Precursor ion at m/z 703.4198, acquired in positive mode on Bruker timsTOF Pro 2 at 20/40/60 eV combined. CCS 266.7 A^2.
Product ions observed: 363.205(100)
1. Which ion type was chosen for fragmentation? [2M+Na]+
2. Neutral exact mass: 340.2151
3. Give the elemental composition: C21H28N2O2
4. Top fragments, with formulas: 363.205 C21H28N2NaO2+
